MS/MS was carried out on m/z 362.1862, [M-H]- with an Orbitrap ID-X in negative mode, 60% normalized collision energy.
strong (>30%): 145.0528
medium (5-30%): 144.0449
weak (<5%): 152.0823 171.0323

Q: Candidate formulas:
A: C11H27F2N5O6 (+1.5 ppm), C12H23F2N9O2 (-2.2 ppm), C22H25N3O2 (-3.3 ppm), C20H24F3N3 (+3.4 ppm), C13H27FN7O2P (-3.6 ppm); 20 CHNOPSFCl formulas within 5 ppm
Q: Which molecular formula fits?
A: C22H25N3O2
Q: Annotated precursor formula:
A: C22H24N3O2-
Q: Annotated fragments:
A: 145.0528 C9H7NO-; 144.0449 C9H6NO-
Q: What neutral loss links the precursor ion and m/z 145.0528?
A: C13H17N2O
Q: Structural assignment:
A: CCOc1cccc2[nH]cc(CC(=O)NCC3(c4ccccn4)CCC3)c12
Q: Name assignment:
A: 2-(4-ethoxy-1H-indol-3-yl)-N-{[1-(pyridin-2-yl)cyclobutyl]methyl}acetamide
